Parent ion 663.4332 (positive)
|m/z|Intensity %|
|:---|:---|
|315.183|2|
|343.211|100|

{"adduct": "[2M+Na]+", "formula": "C17H28N4O2", "instrument": "Bruker timsTOF Pro 2", "collision_energy": "20/40/60 eV combined", "ccs": "248.7"}
